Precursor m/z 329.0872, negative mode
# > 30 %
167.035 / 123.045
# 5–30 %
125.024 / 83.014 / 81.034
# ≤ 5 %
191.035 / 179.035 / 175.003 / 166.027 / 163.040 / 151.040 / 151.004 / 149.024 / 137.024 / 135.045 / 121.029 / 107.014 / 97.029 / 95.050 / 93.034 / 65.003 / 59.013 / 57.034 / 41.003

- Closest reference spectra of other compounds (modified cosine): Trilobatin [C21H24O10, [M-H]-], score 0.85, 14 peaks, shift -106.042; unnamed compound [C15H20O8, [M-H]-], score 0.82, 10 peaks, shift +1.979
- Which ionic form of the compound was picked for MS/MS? [M-H]-
- How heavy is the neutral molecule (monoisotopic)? 330.0951
- Candidate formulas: C9H19ClN4O7 (+0.8 ppm), C12H20F2O6S (-1.2 ppm), C9H23N4O3PS2 (-1.3 ppm), C14H18O9 (-1.8 ppm); 37 CHNOPSFCl formulas within 5 ppm
- State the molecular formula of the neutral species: C14H18O9
- Class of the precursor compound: Organooxygen compounds / Carbohydrates and carbohydrate conjugates
- Natural-product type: Polyketides / Phloroglucinols
- Deduced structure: CC(=O)c1c(O)cc(OC2OC(CO)C(O)C(O)C2O)cc1O
- Structure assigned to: Phloracetophenone 4'-O-glucoside
- Taxa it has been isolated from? Rhododendron ferrugineum, Bursera simaruba
- MS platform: Orbitrap ID-X
- Which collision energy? NCE 60
